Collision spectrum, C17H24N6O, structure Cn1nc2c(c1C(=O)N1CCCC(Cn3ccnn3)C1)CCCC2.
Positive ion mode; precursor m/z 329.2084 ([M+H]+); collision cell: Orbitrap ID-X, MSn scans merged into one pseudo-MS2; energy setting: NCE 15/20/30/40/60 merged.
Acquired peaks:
> 30 %: 163.0866 [C9H11N2O+], 329.2085 [C17H25N6O+]. 5–30 %: 94.0650 [C6H8N+], 193.1084 [C9H13N4O+], 260.1758 [C15H22N3O+]. ≤ 5 %: 66.0337 [C4H4N+], 79.0541 [C6H7+], 81.0697 [C6H9+], 112.0868 [C5H10N3+], 135.0552 [C7H7N2O+], 135.0916 [C8H11N2+].
